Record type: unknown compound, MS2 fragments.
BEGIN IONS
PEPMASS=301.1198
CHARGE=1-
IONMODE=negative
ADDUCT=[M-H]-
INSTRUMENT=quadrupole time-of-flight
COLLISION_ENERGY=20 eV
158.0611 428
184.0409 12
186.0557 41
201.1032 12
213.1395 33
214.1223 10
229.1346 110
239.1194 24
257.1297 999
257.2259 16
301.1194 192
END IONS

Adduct [M-H]- -> M = 301.1198 + 1.0073 = 302.1271 Da
With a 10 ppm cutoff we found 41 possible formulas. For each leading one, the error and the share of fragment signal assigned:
C8H20ClFN6O3 +0.4 ppm, 94%
C9H18N8O2S -0.9 ppm, 60%
C9H24ClN4O3P -1.3 ppm, 87%
C16H18N2O4 +1.4 ppm, 98%
m/z 213.1395 unexplained by C8H20ClFN6O3; explained by C16H18N2O4 as C14H17N2-.
Fragments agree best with C16H18N2O4, which has 9 rings plus double bonds and a +1.4 ppm error.
Fragment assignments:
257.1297 C15H17N2O2-, loss of carbon dioxide (CO2)
229.1346 C14H17N2O-, loss of C2O3
213.1395 C14H17N2-, loss of C2O4
186.0557 C11H8NO2-, loss of C5H9NO2
158.0611 C10H8NO-, loss of C6H9NO3
Substructures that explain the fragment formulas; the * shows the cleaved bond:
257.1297 *C12CCC(=O)N1c1ccccc1C(=O)N2CC(C)C
The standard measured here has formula C16H18N2O4 and structure C1(=O)CCC2(C(=O)O)N(CC(C)C)C(=O)c3ccccc3N12.
